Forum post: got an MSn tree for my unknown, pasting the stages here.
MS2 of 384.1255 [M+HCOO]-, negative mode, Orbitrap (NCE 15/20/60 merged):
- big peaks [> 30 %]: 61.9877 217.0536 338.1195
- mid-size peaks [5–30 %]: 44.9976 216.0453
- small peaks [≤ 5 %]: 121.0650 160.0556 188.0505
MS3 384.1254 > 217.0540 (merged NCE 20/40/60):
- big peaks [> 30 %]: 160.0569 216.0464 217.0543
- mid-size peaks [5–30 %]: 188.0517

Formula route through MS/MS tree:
C21H19FNO5- -(C9H11O3)-> C12H8FNO2-
- what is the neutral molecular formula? C20H18FNO3
- Structure, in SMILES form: Cc1ccc(OCc2ccc(C(=O)Nc3ccc(F)cc3)o2)cc1C
